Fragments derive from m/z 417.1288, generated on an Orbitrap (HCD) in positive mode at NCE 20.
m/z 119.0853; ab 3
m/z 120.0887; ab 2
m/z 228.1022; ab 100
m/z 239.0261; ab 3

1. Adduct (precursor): [M+H]+
2. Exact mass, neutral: 416.1206
3. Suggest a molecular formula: C21H21FN2O4S
4. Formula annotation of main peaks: 228.1022 C14H14NO2+
5. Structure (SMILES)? CN(C1CCc2c(c3ccccc3n2CC(=O)O)C1)S(=O)(=O)c1ccc(F)cc1
